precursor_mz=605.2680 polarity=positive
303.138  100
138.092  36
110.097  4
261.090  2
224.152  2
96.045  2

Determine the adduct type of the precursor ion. [2M+H]+. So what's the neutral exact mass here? 302.1300. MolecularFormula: C13H22N2O4S. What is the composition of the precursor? C26H45N4O8S2+. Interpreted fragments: 138.092 C8H12NO+; 110.097 C7H12N+. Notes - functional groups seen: amide; lactam; sulfone. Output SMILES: CC1CC1N1CC(NC(=O)C(C)(C)S(C)(=O)=O)CC1=O. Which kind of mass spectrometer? Bruker timsTOF Pro 2. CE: 20/40/60 eV combined. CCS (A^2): 234.1.
